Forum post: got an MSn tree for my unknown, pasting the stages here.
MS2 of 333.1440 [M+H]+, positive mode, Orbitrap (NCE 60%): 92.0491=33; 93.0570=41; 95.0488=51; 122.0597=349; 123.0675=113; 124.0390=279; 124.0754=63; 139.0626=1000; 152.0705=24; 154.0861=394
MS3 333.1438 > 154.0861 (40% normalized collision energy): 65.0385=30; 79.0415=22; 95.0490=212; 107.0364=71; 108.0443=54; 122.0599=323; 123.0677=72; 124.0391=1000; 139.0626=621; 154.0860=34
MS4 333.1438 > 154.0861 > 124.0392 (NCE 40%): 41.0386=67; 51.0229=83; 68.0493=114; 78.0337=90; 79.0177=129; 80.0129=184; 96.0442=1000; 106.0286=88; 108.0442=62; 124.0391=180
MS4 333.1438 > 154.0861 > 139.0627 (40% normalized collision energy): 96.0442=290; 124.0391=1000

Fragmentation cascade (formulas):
C17H21N2O5+ -(C9H9NO3)-> C8H12NO2+ -(C2H6)-> C6H6NO2+
C17H21N2O5+ -(C9H9NO3)-> C8H12NO2+ -(CH3)-> C7H9NO2+
FORMULA: C17H20N2O5
SMILES: N(C(=O)Nc1ccc(OC)cc1OC)c1ccc(OC)cc1OC
NAME: 1,3-bis(2,4-dimethoxyphenyl)urea
